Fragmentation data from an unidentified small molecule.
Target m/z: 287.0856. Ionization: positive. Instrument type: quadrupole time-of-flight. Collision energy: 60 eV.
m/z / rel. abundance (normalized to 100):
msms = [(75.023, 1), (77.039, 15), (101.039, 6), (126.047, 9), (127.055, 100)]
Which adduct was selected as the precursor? [M+H]+
exact_mass_neutral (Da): 286.0776
For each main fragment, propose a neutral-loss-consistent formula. 127.055 C10H7+; 126.047 C10H6+; 77.039 C6H5+
Loss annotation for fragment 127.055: C5H8N2O2S
Telltale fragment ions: 77.039 = phenyl
Formula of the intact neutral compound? C15H14N2O2S
What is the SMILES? Cc1cc(C)n(S(=O)(=O)c2ccc3ccccc3c2)n1
